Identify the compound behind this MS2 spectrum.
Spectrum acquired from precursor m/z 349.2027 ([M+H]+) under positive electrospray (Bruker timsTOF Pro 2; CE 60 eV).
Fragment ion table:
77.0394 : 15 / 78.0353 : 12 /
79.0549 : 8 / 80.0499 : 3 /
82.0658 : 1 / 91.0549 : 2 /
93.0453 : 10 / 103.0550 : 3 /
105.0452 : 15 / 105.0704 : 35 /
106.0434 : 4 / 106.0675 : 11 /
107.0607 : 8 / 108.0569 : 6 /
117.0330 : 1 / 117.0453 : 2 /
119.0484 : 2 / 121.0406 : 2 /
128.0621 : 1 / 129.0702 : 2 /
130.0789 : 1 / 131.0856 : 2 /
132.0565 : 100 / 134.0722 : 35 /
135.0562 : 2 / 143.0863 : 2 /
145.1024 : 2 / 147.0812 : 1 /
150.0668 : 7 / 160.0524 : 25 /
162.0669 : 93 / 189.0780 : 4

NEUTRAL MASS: 348.1950
PRECURSOR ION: C21H25N4O+
FRAGMENTS: 162.0669 C8H8N3O+; 132.0565 C7H6N3+; 105.0704 C8H9+
DIAGNOSTIC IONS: 77.0394 = phenyl
FORMULA: C21H24N4O
RDBE: 12
GROUPS: amide; benzene ring; pyridine; piperidine; pyrazole
SMILES: Cc1ccc(CC2CCCN(C(=O)c3cnc4n[nH]c(C)c4c3)C2)cc1
